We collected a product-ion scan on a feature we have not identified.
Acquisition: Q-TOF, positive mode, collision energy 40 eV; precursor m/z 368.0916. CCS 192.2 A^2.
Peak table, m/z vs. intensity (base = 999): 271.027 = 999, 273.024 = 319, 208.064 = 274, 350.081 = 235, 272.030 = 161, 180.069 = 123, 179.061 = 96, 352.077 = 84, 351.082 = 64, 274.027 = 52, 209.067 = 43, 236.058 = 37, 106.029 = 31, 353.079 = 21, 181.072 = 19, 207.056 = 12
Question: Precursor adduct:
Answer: [M+H]+
Question: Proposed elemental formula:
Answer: C18H14ClN5O2
Question: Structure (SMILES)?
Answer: Clc1ccc(-n2nc(C(=O)Nc3ccn(C)n3)cc2-c2ccco2)cc1
